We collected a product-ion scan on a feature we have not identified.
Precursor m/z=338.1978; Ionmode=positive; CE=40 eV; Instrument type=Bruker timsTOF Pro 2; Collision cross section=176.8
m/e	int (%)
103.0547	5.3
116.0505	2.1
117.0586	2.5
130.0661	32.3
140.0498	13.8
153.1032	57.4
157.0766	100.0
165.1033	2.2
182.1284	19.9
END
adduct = [M+H]+
formula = C19H23N5O
rdbe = 11
smiles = c1[nH]nc(-c2ccccc2)c1CNCC1CCOC1c1ccnn1C
name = {[(2R,3S)-2-(1-methyl-1H-pyrazol-5-yl)oxolan-3-yl]methyl}[(3-phenyl-1H-pyrazol-4-yl)methyl]amine
